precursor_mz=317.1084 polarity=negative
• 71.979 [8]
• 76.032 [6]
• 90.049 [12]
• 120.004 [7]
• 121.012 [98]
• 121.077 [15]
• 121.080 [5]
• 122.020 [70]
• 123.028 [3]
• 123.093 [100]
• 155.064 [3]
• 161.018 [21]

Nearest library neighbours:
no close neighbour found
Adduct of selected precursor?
[M-H]-
Which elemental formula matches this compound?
C15H18N4O2S
Major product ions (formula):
122.020 C7H6S-; 121.012 C7H5S-; 90.049 C7H6-
Can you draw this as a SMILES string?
O=C(O)c1ccc(CSc2nnnn2C2CCCCC2)cc1
Instrument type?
Bruker timsTOF Pro 2
Energy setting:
60 eV
CCS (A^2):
174.1
